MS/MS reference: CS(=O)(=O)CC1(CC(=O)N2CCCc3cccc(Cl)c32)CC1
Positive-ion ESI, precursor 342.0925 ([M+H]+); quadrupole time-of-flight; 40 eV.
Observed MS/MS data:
mz | norm. int. | label
----- | ----- | -----
65.0392 | 0.08 | C5H5+
67.0545 | 0.35 | C5H7+
81.0008 | 0.17 | CH5O2S+
83.0494 | 0.22 | C5H7O+
84.0569 | 0.19 | C5H8O+
85.0650 | 0.13 | C5H9O+
131.0734 | 0.19 | C9H9N+
140.0261 | 0.10 | C7H7ClN+
147.0482 | 0.40 | C6H11O2S+
152.0270 | 0.19 | C8H7ClN+
159.0685 | 0.40 | C10H9NO+
166.0059 | 1.00 | C8H5ClNO+
166.0426 | 0.36 | C9H9ClN+
168.0580 | 0.25 | C9H11ClN+
176.0267 | 0.20 | C10H7ClN+
194.0373 | 0.79 | C10H9ClNO+
